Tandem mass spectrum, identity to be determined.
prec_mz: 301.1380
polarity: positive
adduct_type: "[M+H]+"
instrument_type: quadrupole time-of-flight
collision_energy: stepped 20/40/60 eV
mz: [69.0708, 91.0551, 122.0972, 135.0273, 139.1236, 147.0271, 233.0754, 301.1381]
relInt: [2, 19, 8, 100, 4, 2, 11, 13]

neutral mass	300.1296
fragments	233.0754 C12H13N2OS+, 135.0273 C8H7S+, 91.0551 C7H7+
formula	C17H20N2OS
rdbe	9
smiles	CC(C1CC1)N(CCC#N)C(=O)C1CSc2ccccc21
